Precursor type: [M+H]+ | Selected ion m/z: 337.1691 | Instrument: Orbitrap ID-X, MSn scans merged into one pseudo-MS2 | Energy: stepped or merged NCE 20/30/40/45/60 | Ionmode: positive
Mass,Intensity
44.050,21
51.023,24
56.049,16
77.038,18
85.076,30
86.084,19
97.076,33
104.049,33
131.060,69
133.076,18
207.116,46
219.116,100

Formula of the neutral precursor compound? C16H24N4O2S. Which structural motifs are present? tertiary amine, sulfonamide, benzene ring, piperazine, imidazole. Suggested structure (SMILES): CCCCS(=O)(=O)N1CCN(Cc2nc3ccccc3[nH]2)CC1.
